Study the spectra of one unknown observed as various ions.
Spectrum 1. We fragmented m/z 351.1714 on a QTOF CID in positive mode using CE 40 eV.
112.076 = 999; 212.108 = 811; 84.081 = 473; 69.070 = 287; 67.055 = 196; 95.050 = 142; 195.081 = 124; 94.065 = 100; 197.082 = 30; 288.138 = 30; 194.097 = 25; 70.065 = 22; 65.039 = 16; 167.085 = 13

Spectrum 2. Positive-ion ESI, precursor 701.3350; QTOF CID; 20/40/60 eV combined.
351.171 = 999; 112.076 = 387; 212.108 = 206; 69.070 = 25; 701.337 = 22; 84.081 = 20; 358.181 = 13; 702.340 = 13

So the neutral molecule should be 350.1641 from 351.1714 as [M+H]+; 350.1639 from 701.3350 as [2M+H]+.
Give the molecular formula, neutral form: C21H22N2O3
Can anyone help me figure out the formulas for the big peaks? from the [M+H]+ precursor, 212.108 C14H14NO+; 112.076 C6H10NO+; 84.081 C5H10N+; 69.070 C5H9+; 67.055 C5H7+
Predicted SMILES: O=C1CCCCC(C(=O)Nc2cccc(-c3ccc4c(c3)CCO4)c2)N1
Name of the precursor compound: N-[3-(2,3-dihydro-1-benzofuran-5-yl)phenyl]-7-oxoazepane-2-carboxamide
